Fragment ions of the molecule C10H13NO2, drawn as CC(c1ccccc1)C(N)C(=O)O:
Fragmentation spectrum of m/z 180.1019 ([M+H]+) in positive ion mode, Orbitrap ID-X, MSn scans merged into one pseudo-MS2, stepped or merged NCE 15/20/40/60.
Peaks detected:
S (over 30%) at m/z 134.096 / 91.054 / 115.054 / 117.070.
M (5 to 30%) at m/z 79.054 / 180.102 / 107.049 / 89.039 / 56.049 / 65.039 / 63.023 / 118.065 / 135.080 / 57.033 / 119.073.
W (up to 5%) at m/z 95.049.
